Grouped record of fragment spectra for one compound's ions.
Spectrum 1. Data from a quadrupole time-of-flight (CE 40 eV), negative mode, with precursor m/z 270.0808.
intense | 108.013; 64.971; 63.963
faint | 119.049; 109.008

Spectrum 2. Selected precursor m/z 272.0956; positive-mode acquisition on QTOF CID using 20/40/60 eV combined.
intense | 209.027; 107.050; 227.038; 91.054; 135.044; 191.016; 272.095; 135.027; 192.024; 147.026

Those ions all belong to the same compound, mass 271.0881 from 270.0808 as [M-H]-, 271.0883 from 272.0956 as [M+H]+.
FORMULA	C12H17NO4S
FRAGMENTS	from the [M-H]- precursor, 108.013 C2H6NO2S-; 64.971 HO2S-; 63.963 O2S-
SMILES	CC(C)c1ccc(C(=O)O)cc1S(=O)(=O)N(C)C
NAME	3-(dimethylsulfamoyl)-4-(propan-2-yl)benzoic acid
